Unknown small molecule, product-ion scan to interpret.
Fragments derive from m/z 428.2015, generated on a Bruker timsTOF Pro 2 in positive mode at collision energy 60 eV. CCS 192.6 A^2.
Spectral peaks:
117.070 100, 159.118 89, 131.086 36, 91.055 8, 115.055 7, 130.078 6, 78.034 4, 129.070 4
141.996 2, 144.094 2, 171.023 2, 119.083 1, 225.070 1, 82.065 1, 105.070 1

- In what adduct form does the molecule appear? [M+H]+
- Candidate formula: C23H29N3O3S
- Suggested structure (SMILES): CC(NC(=O)C1CCN(S(=O)(=O)c2cccnc2)CC1)c1ccc2c(c1)CCCC2
